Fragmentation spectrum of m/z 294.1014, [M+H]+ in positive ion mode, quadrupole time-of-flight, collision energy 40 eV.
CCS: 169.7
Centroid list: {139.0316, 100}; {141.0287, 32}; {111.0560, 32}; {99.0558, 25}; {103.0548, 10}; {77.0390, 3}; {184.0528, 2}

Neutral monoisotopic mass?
293.0931
What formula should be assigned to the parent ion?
C14H17ClN3O2+
Propose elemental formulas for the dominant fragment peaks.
139.0316 C8H8Cl+; 111.0560 C5H7N2O+; 99.0558 C4H7N2O+
What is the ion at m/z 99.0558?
C4H7N2O+
The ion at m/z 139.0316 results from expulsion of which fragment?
C6H9N3O2
Fingerprint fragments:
77.0390 = phenyl
Top-ranked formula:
C14H16ClN3O2
Anyone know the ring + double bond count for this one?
8
What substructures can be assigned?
amide, benzene ring, aryl chloride
Proposed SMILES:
Cc1noc(CCNC(=O)Cc2ccc(C)c(Cl)c2)n1
